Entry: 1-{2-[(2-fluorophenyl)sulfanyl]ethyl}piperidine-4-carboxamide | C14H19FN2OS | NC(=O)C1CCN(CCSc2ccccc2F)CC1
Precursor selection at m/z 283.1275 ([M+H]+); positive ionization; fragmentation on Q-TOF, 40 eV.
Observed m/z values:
pk 127.002 100 C6H4FS+, pk 155.033 65 C8H8FS+, pk 153.018 29 C8H6FS+, pk 122.053 6, pk 83.029 6, pk 135.027 4, pk 121.046 4, pk 109.045 3 C7H6F+, pk 138.091 2 C8H12NO+, pk 110.097 2 C7H12N+
